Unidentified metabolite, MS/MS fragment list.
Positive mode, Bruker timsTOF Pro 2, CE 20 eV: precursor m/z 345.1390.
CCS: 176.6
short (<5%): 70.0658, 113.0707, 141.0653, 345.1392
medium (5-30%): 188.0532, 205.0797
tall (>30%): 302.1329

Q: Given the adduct [M+H]+, what is the neutral mass? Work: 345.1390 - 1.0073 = 344.1317 Da.
Mass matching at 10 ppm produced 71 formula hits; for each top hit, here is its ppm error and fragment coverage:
C12H15F3N8O -1.1 ppm, 100%
C11H19F3N4O5 +2.8 ppm, 100%
C17H20N4O2S +3.0 ppm, 100%
C9H16F4N8O2 -4.4 ppm, 100%
Explained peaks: C17H20N4O2S ties C12H15F3N8O. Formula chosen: C17H20N4O2S (+3.0 ppm, RDBE 10).
Consistent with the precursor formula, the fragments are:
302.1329 C16H20N3OS+, loss of isocyanic acid (CHNO)
205.0797 C11H13N2S+, loss of C6H8N2O2
188.0532 C11H10NS+, loss of C6H11N3O2
Taken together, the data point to Cc1nc(-c2cccc(CNC(=O)C3CCCN3C(N)=O)c2)cs1 (C17H20N4O2S).
